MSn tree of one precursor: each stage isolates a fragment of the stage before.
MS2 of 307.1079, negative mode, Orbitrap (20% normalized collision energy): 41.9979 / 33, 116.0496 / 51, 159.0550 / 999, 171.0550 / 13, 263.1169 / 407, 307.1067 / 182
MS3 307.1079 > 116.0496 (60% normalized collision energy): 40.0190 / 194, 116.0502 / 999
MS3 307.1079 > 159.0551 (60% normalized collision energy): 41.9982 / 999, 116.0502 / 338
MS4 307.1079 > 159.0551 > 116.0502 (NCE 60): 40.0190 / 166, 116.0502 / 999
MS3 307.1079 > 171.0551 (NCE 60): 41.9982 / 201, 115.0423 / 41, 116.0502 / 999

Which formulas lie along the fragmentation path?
C18H15N2O3- -(C10H9NO3)-> C8H6N-
C18H15N2O3- -(C8H8O2)-> C10H7N2O-
Adduct: [M-H]-
Formula: C18H16N2O3
Smiles: O=C(NC(Cc1ccccc1)C(=O)O)c1cc2ccccc2[nH]1
